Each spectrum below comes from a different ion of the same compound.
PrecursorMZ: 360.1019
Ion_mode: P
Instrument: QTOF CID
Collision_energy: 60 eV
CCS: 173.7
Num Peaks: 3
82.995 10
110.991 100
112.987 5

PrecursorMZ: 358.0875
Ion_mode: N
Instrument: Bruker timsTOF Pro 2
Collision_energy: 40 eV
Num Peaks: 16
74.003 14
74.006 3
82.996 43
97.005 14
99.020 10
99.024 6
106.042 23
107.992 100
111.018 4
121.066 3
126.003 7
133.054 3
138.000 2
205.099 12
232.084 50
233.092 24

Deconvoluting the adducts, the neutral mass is 359.0946 from 360.1019 as [M+H]+; 359.0948 from 358.0875 as [M-H]-.
Formula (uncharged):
C17H17N3O4S
Which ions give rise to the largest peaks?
from the [M-H]- precursor, 133.054 C8H7NO-, 99.024 C8H3-, 99.020 C3H3N2O2-, 97.005 C3HN2O2-, 82.996 C4H3S-
Putative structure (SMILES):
s1cccc1-c1nn(CC(=O)NCCc2ccc(OC)cc2)c(=O)o1
